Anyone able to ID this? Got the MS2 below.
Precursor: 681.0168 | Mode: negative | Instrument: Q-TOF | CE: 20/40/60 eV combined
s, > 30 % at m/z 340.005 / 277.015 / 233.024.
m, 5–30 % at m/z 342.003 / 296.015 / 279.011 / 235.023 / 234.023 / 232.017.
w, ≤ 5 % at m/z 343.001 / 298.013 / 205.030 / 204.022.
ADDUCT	[2M-H]-
NEUTRAL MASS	341.0125
PRECURSOR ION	C28H23Cl2N2O10S2-
FRAGMENTS	340.005 C14H11ClNO5S-, 296.015 C13H11ClNO3S-, 232.017 C12H7ClNO2-
FORMULA	C14H12ClNO5S
RDBE	9
GROUPS	carboxylic acid, amide, benzene ring, furan, aryl chloride
SMILES	CS(=O)Cc1cc(NC(=O)c2cc(C(=O)O)co2)ccc1Cl
NAME	5-{[4-chloro-3-(methanesulfinylmethyl)phenyl]carbamoyl}furan-3-carboxylic acid
